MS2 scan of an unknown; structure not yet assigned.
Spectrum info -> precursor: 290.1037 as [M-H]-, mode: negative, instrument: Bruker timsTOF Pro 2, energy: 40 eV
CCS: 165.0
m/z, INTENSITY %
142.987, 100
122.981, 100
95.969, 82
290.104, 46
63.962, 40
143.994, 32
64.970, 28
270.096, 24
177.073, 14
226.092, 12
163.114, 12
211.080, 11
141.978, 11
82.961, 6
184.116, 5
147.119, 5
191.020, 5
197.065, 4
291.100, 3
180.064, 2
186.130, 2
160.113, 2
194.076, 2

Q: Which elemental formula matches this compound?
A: C13H19F2NO2S
Q: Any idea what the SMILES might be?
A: Cc1c(C)c(C)c(S(=O)(=O)NCC(F)F)c(C)c1C
